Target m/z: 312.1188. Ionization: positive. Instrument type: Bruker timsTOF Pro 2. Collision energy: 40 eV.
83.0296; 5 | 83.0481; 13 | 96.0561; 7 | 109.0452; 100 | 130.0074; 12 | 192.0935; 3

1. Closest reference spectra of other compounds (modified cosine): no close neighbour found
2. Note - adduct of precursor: [M+H]+
3. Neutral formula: C14H18FN3O2S
4. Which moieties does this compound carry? sulfonamide, benzene ring, pyrazole, aryl fluoride
5. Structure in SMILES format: CC(C)Cn1nccc1NS(=O)(=O)Cc1cccc(F)c1
6. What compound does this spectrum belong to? 1-(3-fluorophenyl)-N-[1-(2-methylpropyl)-1H-pyrazol-5-yl]methanesulfonamide
